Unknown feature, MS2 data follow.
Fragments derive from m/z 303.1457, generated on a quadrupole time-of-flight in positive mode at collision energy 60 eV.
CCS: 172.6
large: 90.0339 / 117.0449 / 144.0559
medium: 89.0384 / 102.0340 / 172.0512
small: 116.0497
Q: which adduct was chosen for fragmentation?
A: [M+H]+
Q: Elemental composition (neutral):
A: C15H18N4O3
Q: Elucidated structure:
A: COC1CC(CO)N(C(=O)c2cccc(-c3ncn[nH]3)c2)C1
